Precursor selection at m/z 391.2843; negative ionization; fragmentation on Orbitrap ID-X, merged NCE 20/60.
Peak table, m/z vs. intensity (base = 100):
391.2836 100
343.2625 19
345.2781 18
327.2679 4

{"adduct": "[M-H]-", "candidate_formulas": "C19H41ClN4O2 (-0.6 ppm), C17H37FN6O3 (+1.2 ppm), C24H40O4 (-2.8 ppm), C22H39F3O2 (+3.5 ppm); 9 CHNOPSFCl formulas within 5 ppm", "formula": "C24H40O4", "fragments": "345.2781 C23H37O2-; 343.2625 C23H35O2-; 327.2679 C23H35O-", "np_class": "Terpenoids / Steroids / Cholane steroids", "smiles": "CC(CCC(=O)O)C1CCC2C3CCC4CC(O)CCC4(C)C3CC(O)C12C", "name": "Deoxycholic acid", "reported_from": "Homo sapiens"}
